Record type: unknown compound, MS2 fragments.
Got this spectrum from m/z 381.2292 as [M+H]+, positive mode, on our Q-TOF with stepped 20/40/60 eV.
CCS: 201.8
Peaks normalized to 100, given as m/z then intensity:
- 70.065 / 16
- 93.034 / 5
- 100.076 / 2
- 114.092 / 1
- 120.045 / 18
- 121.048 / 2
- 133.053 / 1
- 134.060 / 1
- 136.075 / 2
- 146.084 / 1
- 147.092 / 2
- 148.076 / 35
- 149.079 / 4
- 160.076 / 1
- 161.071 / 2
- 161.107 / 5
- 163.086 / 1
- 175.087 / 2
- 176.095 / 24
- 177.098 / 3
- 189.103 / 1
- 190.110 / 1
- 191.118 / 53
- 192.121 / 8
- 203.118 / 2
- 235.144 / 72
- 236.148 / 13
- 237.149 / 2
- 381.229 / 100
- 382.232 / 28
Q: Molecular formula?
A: C22H28N4O2
Q: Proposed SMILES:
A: C(O)(CN1CCN(c2cccc(O)c2)CC1)Cn1cnc2cc(C)c(C)cc21
